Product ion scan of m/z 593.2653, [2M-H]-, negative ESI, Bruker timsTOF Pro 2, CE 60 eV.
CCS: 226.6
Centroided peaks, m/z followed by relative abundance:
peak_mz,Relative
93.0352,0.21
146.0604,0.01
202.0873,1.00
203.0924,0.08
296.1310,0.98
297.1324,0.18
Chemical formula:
C18H19NO3
Assign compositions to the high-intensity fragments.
296.1310 C18H18NO3-; 202.0873 C12H12NO2-; 93.0352 C6H5O-
Any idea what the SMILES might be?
O(c1ccccc1)C1CCN(C(=O)c2ccc(C)c(O)c2)C1
